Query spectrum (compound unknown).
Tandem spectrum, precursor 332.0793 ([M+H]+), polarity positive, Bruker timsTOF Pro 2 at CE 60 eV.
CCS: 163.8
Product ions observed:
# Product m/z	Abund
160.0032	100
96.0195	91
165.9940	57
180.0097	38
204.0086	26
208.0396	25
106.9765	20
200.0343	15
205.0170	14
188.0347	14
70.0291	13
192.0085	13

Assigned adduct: [M+H]+. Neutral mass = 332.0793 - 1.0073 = 331.0720 Da.
Mass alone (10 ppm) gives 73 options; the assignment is C12H12F3N5OS, error +1.7 ppm, RDBE 8.
Fragment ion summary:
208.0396 C8H9F3NS+, loss of C4H4N4O
205.0170 C8H5N4OS+, loss of C4H8F3N
204.0086 C8H5F3NS+, loss of C4H8N4O
200.0343 C9H8F2NS+, loss of C3H5FN4O
180.0097 C6H5F3NS+, loss of C6H8N4O
165.9940 C5H3F3NS+, loss of C7H10N4O
160.0032 C6H4F2NS+, loss of C6H9FN4O
96.0195 C3H2N3O+, loss of C9H11F3N2S
70.0291 C3H4NO+, loss of C9H9F3N4S
Here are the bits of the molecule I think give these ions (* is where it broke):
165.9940 *C(*)c1nc(C(F)(F)F)cs1
96.0195 *C(=O)c1c[nH]nn1
Record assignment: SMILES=C1CC(c2nc(C(F)(F)F)cs2)CN(C(=O)c2c[nH]nn2)C1; formula=C12H12F3N5OS
